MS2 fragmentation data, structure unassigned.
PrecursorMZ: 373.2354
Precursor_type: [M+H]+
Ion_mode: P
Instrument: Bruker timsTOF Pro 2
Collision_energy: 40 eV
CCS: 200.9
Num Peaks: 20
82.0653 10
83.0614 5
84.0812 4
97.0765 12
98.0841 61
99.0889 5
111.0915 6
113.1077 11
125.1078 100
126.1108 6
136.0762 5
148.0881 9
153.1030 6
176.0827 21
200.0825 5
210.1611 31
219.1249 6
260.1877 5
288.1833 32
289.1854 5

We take [M+H]+, so the intact neutral weighs 373.2354 - 1.0073 = 372.2281 Da.
The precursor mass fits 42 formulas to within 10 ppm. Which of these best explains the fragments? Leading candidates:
C16H29FN6O3 -1.1 ppm, 95%
C19H28N6O2 +2.0 ppm, 95%
C17H33N4O3P -2.4 ppm, 94%
C14H29ClN10 +4.3 ppm, 92%
C17H27F3N6 +8.6 ppm, 92%
Equal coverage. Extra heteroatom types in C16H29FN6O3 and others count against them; C19H28N6O2 stands (+2.0 ppm, RDBE 9).
Given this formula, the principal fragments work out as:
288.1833 C15H22N5O+, loss of C4H7NO
210.1611 C11H20N3O+, loss of C8H9N3O
176.0827 C9H10N3O+, loss of C10H19N3O
125.1078 C7H13N2+, loss of C12H16N4O2
98.0841 C5H10N2+, loss of C14H19N4O2
Answer: C19H28N6O2, Cc1c(-c2cc(CN3CCN(C(C)C(=O)NC4CC4)CC3)on2)cnn1C
